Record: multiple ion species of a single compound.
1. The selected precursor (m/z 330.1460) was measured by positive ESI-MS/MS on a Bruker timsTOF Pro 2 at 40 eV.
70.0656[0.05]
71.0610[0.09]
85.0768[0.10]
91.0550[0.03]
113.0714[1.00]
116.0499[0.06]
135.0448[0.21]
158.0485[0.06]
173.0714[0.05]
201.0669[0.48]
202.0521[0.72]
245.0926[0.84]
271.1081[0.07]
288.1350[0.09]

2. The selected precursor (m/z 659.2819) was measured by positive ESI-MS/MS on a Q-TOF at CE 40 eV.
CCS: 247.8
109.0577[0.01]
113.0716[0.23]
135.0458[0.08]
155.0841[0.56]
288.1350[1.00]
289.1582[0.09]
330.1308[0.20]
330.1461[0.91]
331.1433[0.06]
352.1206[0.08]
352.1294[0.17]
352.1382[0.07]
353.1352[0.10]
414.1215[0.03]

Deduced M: 329.1387 from 330.1460 as [M+H]+; 329.1373 from 659.2819 as [2M+H]+.
formula	C17H19N3O4
fragments	from the [M+H]+ precursor, 245.0926 C13H13N2O3+, 202.0521 C11H8NO3+, 201.0669 C11H9N2O2+, 113.0714 C5H9N2O+, 85.0768 C4H9N2+
smiles	COc1ccccc1-c1cc(C(=O)N2CCN(C(C)=O)CC2)no1
